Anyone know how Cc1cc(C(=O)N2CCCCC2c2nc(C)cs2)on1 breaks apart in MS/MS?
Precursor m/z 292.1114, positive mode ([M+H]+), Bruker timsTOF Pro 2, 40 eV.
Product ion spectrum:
<peaks>
70.066; 2%
73.011; 4%
82.029; 53%
84.081; 4%
100.022; 14%
110.024; 100%
112.022; 27%
126.037; 3%
132.081; 2%
137.030; 14%
138.038; 20%
139.046; 12%
150.038; 8%
151.045; 10%
152.053; 6%
164.054; 5%
166.069; 24%
179.082; 19%
193.080; 3%
193.098; 16%
</peaks>
Collision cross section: 165.2
